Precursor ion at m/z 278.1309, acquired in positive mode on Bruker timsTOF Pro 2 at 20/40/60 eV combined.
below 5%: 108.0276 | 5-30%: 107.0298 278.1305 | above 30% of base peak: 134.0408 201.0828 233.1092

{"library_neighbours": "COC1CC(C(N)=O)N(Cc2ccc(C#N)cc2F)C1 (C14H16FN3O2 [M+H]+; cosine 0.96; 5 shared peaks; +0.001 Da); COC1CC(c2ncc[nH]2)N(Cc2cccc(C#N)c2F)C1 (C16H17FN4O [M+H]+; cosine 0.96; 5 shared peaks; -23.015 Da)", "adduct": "[M+H]+", "formula": "C14H16FN3O2", "fragments": "233.1092 C13H14FN2O+, 201.0828 C12H10FN2+, 134.0408 C8H5FN+, 107.0298 C7H4F+", "groups": "amide, methoxy, tertiary amine, nitrile, benzene ring, pyrrolidine, aryl fluoride", "smiles": "COC1CC(C(N)=O)N(Cc2cc(C#N)ccc2F)C1"}
